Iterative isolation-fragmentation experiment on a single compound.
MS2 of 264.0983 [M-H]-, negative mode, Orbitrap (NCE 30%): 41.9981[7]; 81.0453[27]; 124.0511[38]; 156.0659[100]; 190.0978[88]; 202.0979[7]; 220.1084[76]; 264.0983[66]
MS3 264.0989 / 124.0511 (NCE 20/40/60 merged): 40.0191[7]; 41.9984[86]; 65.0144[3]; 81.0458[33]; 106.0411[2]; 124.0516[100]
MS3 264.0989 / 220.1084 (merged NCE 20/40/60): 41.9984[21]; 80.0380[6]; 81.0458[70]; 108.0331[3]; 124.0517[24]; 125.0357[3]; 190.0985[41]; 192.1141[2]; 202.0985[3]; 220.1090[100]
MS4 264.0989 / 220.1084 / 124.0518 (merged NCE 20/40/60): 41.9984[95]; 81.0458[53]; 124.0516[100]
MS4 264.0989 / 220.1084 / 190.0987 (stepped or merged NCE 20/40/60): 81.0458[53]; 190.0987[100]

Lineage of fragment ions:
C12H14N3O4-, minus C7H8O3 gives C5H6N3O-
C12H14N3O4-, minus CO2 gives C11H14N3O2-, minus C6H8O gives C5H6N3O-
C12H14N3O4-, minus CO2 gives C11H14N3O2-, minus CH2O gives C10H12N3O-
1. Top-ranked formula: C12H15N3O4
2. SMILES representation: Cc1nc(C(=O)N2CC3COCC3(C(=O)O)C2)c[nH]1
3. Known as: rac-(3aR,6aR)-5-(2-methyl-1H-imidazole-4-carbonyl)-hexahydro-1H-furo[3,4-c]pyrrole-3a-carboxylic acid
